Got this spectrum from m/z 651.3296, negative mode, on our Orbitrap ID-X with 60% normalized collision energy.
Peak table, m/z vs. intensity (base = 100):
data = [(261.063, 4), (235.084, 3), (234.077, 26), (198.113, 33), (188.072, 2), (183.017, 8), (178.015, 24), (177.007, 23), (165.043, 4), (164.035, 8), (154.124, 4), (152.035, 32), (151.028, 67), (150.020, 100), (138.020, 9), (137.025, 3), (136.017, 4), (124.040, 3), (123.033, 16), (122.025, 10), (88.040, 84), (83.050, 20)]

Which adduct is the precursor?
[M-H]-
Anyone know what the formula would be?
C36H48N2O9
Which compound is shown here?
Hydroxymycotrienin A
Propose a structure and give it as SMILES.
COC1C=CC=CC=CCC(OC(=O)C(C)NC(=O)C2CCCCC2)C(C)C(O)C(C)=CCCC2=C(O)C(=O)C=C(NC(=O)C1)C2=O
